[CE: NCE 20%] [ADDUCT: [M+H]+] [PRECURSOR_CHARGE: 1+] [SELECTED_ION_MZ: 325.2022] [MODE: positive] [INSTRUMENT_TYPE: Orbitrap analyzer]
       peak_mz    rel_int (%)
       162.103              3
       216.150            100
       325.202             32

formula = C19H24N4O
fragments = 216.150 C13H18N3+; 162.103 C9H12N3+
groups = pyridine, piperidine, pyrimidine
smiles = Cc1cccc(OCC2CCCN(c3cc(C4CC4)ncn3)C2)n1
